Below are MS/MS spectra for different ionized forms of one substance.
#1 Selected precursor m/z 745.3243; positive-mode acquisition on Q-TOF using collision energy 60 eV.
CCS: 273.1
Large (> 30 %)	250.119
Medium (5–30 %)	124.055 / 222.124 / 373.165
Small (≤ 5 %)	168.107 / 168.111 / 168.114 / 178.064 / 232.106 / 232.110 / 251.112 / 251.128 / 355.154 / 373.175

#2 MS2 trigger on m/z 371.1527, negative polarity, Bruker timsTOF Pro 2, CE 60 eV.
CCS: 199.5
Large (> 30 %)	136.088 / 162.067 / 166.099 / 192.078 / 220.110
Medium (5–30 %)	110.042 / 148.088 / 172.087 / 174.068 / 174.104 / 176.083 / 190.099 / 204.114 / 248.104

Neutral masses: 372.1585 from 745.3243 as [2M+H]+, 372.1600 from 371.1527 as [M-H]-.
1. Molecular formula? C19H21FN4O3
2. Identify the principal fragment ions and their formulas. from the [2M+H]+ precursor, 250.119 C12H16N3O3+, 222.124 C11H16N3O2+, 124.055 C7H7FN+
3. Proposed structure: O=C(Nc1cc(C2CCOCC2)[nH]n1)C1CC(=O)N(c2ccc(F)cc2)C1
